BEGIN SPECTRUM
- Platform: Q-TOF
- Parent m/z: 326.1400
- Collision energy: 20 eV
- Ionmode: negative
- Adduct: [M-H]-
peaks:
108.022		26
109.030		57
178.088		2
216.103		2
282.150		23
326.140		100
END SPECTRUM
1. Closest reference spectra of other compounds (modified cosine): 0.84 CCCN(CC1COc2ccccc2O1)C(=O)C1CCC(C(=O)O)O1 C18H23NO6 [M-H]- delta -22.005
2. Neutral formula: C19H21NO4
3. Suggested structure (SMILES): CCN(Cc1ccccc1C(=O)O)CC1COc2ccccc2O1
